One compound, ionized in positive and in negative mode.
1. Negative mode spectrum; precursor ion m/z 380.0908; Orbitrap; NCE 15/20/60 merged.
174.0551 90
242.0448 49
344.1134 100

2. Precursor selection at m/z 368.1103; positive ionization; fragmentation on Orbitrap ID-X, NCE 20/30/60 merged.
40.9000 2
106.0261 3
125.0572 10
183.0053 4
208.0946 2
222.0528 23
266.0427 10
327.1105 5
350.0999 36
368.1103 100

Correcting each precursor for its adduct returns 345.1214 from 380.0908 as [M+Cl]-; 345.1211 from 368.1103 as [M+Na]+.
{"formula": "C18H19NO6", "fragments": "from the [M+Na]+ precursor, 350.0999 C18H17NNaO5+, 327.1105 C18H17NO5+, 266.0427 C13H9NNaO4+, 222.0528 C12H9NNaO2+, 125.0572 C5H10NaO2+", "smiles": "CC1=C(C(=O)OCC2CCCO2)C2(O)C(=O)c3ccccc3C2(O)N1"}
